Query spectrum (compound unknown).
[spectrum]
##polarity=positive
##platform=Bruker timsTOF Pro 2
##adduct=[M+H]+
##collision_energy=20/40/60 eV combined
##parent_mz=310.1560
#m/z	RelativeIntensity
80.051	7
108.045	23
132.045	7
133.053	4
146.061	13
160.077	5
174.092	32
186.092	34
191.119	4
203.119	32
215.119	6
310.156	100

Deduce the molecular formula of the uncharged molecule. C18H19N3O2. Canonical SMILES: Oc1cccnc1CN1CCCC(c2nc3ccccc3o2)C1. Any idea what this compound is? 2-{[3-(1,3-benzoxazol-2-yl)piperidin-1-yl]methyl}pyridin-3-ol.
